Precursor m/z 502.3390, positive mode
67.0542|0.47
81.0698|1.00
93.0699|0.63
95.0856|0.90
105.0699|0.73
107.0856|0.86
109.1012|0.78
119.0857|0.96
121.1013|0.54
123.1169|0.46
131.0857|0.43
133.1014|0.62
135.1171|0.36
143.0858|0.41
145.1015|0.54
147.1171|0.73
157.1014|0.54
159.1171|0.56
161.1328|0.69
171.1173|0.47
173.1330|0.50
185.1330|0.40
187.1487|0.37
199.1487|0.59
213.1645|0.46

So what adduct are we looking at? [M+NH4]+. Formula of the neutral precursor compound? C26H44O8. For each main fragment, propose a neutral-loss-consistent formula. 119.0857 C9H11+; 109.1012 C8H13+; 107.0856 C8H11+; 95.0856 C7H11+; 81.0698 C6H9+. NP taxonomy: Terpenoids > Diterpenoids > Labdane diterpenoids. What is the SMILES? C=C1C(OC2OC(CO)C(O)C(O)C2O)CC2C(C)(C)C(O)CCC2(C)C1CCC(C)=CCO. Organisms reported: Acanthospermum hispidum. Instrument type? Orbitrap ID-X. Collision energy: NCE 60%.
